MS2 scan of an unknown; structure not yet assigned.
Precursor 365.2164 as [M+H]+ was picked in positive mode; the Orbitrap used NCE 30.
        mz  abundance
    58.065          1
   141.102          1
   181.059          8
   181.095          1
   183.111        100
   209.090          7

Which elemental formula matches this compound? C16H27F3N4O2. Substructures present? amide, tertiary amine, urea, piperidine, trifluoromethyl. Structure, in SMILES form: CC(=O)N1CCC(CNC(=O)N2CCCN(CC(F)(F)F)CC2)CC1.
